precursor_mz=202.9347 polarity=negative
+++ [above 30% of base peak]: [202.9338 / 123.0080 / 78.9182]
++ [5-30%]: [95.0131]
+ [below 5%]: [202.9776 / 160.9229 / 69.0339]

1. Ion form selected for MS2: [M-H]-
2. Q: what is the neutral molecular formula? C6H5BrO3
3. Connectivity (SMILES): Oc1cc(O)cc(O)c1Br
4. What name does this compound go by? 2-bromobenzene-1,3,5-triol
5. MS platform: Orbitrap ID-X
6. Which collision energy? NCE 20
